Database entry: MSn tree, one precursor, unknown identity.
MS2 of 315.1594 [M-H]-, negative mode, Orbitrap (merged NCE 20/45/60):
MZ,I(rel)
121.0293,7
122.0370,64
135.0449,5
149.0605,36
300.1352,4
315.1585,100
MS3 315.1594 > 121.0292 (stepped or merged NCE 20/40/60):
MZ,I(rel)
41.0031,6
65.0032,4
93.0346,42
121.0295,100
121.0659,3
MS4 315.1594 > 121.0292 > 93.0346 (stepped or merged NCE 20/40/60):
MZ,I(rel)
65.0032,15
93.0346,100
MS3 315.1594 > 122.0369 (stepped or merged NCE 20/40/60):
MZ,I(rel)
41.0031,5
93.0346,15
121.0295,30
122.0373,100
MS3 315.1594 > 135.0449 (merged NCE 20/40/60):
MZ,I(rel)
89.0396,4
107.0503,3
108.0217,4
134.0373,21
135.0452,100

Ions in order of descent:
C19H23O4- -(C12H18O2)-> C7H5O2- -(CO)-> C6H5O-
C19H23O4- -(C12H17O2)-> C7H6O2-
C19H23O4- -(C11H16O2)-> C8H7O2-
1. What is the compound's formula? C19H24O4
2. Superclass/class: Lignans, neolignans and related compounds / Dibenzylbutane lignans
3. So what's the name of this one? Heminordihydroguaiaretic acid
4. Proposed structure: COc1cc(CC(C)C(C)Cc2ccc(O)c(O)c2)ccc1O
